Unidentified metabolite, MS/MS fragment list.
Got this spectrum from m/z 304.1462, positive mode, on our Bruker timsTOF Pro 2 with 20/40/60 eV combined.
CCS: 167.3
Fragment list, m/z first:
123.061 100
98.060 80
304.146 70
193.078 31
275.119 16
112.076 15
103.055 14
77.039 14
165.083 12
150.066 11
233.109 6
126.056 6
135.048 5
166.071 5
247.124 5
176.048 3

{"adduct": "[M+H]+", "formula": "C16H18FN3O2", "smiles": "Cc1cccc(Cc2noc(C3(C)CCC(=O)NC3)n2)c1F"}
